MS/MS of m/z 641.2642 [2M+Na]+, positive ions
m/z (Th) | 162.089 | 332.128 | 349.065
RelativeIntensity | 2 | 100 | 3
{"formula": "C16H20FNO4", "smiles": "c1c(C(=O)N2CCCCC2CCC(=O)O)ccc(OC)c1F", "instrument": "Bruker timsTOF Pro 2", "collision_energy": "40 eV", "ccs": "245.1"}
